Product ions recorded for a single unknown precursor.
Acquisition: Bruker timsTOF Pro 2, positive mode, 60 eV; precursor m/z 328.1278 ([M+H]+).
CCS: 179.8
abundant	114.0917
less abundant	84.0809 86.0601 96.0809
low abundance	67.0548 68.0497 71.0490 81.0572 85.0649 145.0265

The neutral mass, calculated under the [M+H]+ assumption, is 328.1278 - 1.0073 = 327.1205 Da.
Against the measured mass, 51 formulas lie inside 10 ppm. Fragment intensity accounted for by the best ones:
C15H16F3N3O2 +3.2 ppm, 100%
C13H13N9O2 +4.0 ppm, 100%
C17H17N3O4 -4.2 ppm, 100%
Fragment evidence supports C15H16F3N3O2 and C13H13N9O2 equally; accepted formula C15H16F3N3O2 at +3.2 ppm with RDBE 8.
MS2 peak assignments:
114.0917 C6H12NO+, loss of C9H5F3N2O
96.0809 C6H10N+, loss of C9H7F3N2O2
86.0601 C4H8NO+, loss of C11H9F3N2O
84.0809 C5H10N+, loss of C10H7F3N2O2; tetrahydropyridinium (piperidine type)
71.0490 C4H7O+, loss of C11H10F3N3O
Confirmed: OC1CCCN(Cc2nc(-c3ccc(C(F)(F)F)cc3)no2)C1 (C15H16F3N3O2).
